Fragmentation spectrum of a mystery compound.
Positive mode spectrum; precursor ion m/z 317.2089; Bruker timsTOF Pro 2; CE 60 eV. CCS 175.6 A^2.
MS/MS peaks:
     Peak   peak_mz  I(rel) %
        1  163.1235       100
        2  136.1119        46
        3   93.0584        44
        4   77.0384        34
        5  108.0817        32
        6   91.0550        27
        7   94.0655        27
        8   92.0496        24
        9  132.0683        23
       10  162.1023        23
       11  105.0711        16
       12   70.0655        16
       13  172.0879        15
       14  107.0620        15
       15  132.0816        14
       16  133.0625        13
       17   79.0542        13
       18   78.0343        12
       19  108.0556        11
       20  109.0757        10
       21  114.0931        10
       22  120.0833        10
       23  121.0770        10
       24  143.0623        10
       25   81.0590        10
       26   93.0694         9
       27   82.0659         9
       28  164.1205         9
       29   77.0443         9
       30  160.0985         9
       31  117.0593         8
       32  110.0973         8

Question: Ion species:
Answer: [M+H]+
Question: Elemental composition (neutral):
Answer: C16H24N6O
Question: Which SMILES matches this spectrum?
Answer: COCc1n[nH]c(C2CN(CCn3cccn3)CC2C2CC2)n1
